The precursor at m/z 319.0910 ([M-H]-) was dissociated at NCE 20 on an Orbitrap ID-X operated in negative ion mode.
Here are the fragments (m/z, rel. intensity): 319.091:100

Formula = C19H16N2OS
